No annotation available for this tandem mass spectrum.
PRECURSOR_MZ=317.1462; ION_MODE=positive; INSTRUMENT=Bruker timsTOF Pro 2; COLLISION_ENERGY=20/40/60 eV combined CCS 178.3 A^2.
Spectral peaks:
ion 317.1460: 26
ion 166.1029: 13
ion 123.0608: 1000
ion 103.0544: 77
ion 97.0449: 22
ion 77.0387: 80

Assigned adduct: [M+H]+. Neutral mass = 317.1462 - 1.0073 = 316.1389 Da.
Formula: C18H18F2N2O, +0.6 ppm, RDBE 10 (one of 43 candidates at 10 ppm).
Working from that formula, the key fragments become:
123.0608 C8H8F+, loss of C10H11FN2O
103.0544 C8H7+, loss of C10H12F2N2O
77.0387 C6H5+, loss of C12H14F2N2O; phenyl
Interpreted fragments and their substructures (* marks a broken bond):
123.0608 *Cc1ccc(F)c(C)c1
103.0544 *Cc1ccc(*)c(C)c1
77.0387 *c1ccccc1*
It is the C18H18F2N2O compound drawn as Cc1cc(CNC2CCN(c3ccccc3F)C2=O)ccc1F.
